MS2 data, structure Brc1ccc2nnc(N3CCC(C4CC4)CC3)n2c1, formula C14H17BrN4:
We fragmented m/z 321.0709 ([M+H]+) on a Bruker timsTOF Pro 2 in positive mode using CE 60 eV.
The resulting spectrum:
strong (>30%): 92.0375 143.9449
medium (5-30%): 116.9336 119.0483 [C6H5N3+] 133.0636 134.0613 146.0685 159.0670 [C8H7N4+] 170.9559
